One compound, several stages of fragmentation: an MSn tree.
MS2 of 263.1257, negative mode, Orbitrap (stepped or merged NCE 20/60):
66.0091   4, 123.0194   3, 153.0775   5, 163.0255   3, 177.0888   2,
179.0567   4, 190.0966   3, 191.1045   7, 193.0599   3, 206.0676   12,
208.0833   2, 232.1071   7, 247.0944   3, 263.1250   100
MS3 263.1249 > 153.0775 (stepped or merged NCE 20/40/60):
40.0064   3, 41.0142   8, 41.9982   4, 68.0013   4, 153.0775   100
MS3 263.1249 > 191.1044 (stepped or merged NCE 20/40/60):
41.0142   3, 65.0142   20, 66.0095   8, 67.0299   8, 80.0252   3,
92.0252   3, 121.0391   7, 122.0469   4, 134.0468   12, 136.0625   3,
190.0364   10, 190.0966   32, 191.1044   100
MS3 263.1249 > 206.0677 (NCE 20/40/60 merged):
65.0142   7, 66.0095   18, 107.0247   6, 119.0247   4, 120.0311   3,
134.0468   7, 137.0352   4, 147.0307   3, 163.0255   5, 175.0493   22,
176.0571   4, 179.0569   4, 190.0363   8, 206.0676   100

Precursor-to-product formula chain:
C11H15N6O2- -(C5H6N2O)-> C6H9N4O-
C11H15N6O2- -(C3H4O2)-> C8H11N6-
C11H15N6O2- -(C3H7N)-> C8H8N5O2-
Adduct	[M-H]-
Formula	C11H16N6O2
Smiles	COCc1cc(=O)n2[nH]c(N3CCNCC3)nc2n1
